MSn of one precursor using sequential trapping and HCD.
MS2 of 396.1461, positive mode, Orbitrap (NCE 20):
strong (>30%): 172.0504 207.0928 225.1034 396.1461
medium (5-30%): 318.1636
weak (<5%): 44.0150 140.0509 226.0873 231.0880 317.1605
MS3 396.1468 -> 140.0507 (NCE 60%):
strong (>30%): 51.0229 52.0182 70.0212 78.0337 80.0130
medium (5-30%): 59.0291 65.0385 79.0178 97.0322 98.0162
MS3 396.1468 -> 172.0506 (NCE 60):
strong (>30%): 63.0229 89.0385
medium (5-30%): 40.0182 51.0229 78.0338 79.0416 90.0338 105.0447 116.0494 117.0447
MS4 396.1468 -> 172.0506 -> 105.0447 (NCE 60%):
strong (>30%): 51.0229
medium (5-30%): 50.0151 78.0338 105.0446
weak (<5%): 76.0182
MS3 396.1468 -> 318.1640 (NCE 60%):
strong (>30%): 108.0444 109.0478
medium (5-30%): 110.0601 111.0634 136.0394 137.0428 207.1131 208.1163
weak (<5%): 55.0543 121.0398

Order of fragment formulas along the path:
C20H19FN5O3+ -(C13H12N4O2)-> C7H7FNO+
C20H19FN5O3+ -(C11H13FN2O2)-> C9H6N3O+
{"adduct": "[M+H]+", "formula": "C20H18FN5O3", "smiles": "COc1ccc(C2=NOC(CNC(=O)c3cn[nH]c3-c3ccncc3)C2)cc1F"}
